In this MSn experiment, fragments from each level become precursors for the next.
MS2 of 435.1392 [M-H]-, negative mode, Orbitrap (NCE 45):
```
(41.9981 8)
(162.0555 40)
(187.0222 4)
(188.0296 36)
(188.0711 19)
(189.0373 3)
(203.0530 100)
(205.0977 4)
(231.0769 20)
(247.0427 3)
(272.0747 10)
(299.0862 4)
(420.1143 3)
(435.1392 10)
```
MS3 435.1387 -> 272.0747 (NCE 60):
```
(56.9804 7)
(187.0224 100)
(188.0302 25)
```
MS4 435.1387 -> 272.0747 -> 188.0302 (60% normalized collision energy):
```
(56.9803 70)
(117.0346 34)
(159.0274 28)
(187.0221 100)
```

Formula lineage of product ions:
C24H23N2O4S- -(C9H9NO2)-> C15H14NO2S- -(C4H6NO)-> C11H8OS-
Which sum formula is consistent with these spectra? C24H24N2O4S. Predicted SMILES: COc1ccc(-c2cc(C(=O)N3CCN(C(=O)c4cccc(O)c4)CC3)sc2C)cc1.
